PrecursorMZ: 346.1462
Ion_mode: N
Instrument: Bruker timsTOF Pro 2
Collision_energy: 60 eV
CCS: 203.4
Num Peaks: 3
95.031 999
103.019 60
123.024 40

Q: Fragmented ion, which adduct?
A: [M-H]-
Q: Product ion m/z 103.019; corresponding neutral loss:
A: C12H18FNO3
Q: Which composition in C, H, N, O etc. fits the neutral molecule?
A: C19H22FNO4
Q: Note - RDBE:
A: 9
Q: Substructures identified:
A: carboxylic acid; amide; benzene ring; piperidine; aryl fluoride
Q: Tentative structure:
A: O=C(O)C12CC(C(=O)N3CCC(OCc4ccc(F)cc4)CC3)(C1)C2
